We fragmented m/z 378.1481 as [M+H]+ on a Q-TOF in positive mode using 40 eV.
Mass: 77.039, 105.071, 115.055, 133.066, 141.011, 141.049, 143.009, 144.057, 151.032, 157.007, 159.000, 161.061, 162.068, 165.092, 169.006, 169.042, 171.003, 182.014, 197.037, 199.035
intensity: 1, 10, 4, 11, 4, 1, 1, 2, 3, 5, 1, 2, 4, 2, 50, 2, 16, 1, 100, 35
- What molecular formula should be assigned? C20H24ClNO4
- Compound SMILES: O(C)c1ccc(CCNCc2cc(Cl)c3c(c2)OCCCO3)cc1OC
